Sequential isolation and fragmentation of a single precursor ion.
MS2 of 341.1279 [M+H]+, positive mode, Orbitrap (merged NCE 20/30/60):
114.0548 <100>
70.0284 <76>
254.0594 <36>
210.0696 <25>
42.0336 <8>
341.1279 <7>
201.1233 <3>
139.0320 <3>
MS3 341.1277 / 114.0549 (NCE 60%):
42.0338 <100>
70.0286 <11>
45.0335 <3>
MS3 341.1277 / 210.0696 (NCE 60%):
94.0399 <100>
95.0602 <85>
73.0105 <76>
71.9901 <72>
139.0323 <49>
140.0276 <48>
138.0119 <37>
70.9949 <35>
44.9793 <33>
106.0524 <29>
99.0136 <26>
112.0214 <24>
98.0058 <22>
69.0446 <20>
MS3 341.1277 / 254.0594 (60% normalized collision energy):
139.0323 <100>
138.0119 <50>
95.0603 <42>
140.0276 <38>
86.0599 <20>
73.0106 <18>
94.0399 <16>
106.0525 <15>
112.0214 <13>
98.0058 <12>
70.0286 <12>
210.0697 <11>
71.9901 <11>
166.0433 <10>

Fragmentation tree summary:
C14H21N4O4S+, minus C9H13N3O2S gives C5H8NO2+
C14H21N4O4S+, minus C5H9NO3 gives C9H12N3OS+
C14H21N4O4S+, minus C4H9NO gives C10H12N3O3S+
Deduce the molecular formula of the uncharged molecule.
C14H20N4O4S
Compound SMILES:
c1(N(C(=O)N2CCOCC2)C(=O)N2CCOCC2)ncc(C)s1
